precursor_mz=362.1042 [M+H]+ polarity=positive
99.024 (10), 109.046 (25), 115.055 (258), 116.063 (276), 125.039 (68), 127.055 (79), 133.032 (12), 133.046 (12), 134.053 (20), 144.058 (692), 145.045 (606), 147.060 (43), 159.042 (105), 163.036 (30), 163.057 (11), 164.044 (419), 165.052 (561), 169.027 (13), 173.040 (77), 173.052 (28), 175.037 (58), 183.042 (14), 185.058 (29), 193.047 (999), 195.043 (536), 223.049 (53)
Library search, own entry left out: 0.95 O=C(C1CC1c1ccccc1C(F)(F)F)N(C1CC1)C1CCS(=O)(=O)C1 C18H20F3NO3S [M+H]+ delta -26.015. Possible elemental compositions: C16H18F3NO3S (+2.7 ppm), C11H19N7O3S2 (-6.0 ppm), C19H21ClNO2P (-8.1 ppm); 100 CHNOPSFCl formulas within 10 ppm. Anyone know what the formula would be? C16H18F3NO3S. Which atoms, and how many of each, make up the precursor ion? C16H19F3NO3S+. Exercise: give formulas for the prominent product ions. 195.043 C11H6F3+; 165.052 C10H7F2+; 159.042 C8H6F3+; 145.045 C10H6F+; 116.063 C9H8+. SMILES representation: O=C(NC1CCS(=O)(=O)CC1)C1CC1c1ccccc1C(F)(F)F. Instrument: Bruker timsTOF Pro 2. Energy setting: 60 eV. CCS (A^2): 175.1.
